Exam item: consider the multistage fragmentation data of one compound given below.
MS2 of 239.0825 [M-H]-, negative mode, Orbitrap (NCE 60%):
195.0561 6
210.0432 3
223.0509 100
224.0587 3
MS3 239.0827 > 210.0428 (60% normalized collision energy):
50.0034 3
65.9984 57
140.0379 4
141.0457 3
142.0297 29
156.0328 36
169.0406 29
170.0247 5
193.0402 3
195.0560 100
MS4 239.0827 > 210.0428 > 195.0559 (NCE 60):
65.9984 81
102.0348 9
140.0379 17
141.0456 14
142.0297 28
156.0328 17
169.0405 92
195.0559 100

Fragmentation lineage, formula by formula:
C14H11N2O2- -(C2H5)-> C12H6N2O2-
What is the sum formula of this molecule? C14H12N2O2. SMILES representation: CC(C)c1nc2c([nH]1)C(=O)C(=O)c1ccccc1-2.
